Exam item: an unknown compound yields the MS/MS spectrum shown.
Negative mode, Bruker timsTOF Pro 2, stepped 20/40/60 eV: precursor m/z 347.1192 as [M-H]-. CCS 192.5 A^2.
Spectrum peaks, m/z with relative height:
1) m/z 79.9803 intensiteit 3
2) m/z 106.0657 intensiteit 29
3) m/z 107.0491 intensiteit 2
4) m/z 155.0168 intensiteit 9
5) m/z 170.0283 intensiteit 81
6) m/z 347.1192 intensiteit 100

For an [M-H]- ion, the uncharged species has mass 347.1192 + 1.0073 = 348.1265 Da.
Taking C16H20N4O3S from the 88 candidates at 10 ppm (+2.5 ppm error, RDBE 9).
Reading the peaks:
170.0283 C7H8NO2S-, loss of C9H11N3O
155.0168 C7H7O2S-, loss of C9H12N4O
106.0657 C7H8N-, loss of C9H11N3O3S
79.9803 H2NO2S-, loss of C16H17N3O
Assigned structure Cc1cccc(S(=O)(=O)NC2CC(=O)N(C)C2c2ccnn2C)c1; molecular formula C16H20N4O3S.
